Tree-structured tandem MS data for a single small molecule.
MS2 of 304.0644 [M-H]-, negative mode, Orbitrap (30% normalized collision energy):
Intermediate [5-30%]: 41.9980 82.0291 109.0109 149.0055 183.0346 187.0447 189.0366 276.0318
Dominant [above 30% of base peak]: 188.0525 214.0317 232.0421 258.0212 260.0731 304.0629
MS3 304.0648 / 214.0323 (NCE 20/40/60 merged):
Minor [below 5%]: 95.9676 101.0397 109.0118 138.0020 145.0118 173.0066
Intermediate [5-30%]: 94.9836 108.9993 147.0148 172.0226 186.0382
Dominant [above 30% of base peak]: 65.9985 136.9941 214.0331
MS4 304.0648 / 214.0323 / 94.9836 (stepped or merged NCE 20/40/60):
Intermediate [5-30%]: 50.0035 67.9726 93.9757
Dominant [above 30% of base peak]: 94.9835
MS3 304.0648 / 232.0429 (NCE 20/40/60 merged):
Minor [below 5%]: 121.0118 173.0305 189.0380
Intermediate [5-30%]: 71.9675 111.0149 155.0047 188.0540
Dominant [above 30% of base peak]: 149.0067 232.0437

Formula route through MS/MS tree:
C15H14NO4S-, minus C3H6O3 gives C12H8NOS-
C15H14NO4S-, minus C3H4O2 gives C12H10NO2S-
{"formula": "C15H15NO4S", "smiles": "CCOC(=O)c1c(C)[nH]c(=O)c(Sc2ccccc2)c1O"}
